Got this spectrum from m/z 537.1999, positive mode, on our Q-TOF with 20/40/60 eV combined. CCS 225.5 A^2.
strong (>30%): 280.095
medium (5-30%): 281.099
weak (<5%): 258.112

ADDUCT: [2M+Na]+
FORMULA: C15H15NO3
PRECURSOR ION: C30H30N2NaO6+
FRAGMENTS: 280.095 C15H15NNaO3+
